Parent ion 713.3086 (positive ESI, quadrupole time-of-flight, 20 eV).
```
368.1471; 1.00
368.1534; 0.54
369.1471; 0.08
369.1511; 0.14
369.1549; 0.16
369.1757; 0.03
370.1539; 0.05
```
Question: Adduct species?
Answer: [2M+Na]+
Question: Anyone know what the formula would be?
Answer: C17H20FN5O2
Question: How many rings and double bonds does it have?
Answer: 10
